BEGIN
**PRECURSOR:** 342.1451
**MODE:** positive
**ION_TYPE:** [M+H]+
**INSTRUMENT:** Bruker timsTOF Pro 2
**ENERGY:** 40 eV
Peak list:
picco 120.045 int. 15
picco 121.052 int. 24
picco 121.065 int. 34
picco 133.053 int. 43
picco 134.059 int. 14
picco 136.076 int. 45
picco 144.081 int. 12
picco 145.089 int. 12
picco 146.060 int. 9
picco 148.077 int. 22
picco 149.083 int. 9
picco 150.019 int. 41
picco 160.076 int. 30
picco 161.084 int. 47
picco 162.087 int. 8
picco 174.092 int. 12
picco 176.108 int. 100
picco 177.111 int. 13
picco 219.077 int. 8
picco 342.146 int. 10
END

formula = C18H19N3O4
name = N-[1-(2-methoxyphenyl)pyrrolidin-3-yl]-4-nitrobenzamide
smiles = COc1ccccc1N1CCC(NC(=O)c2ccc([N+](=O)[O-])cc2)C1
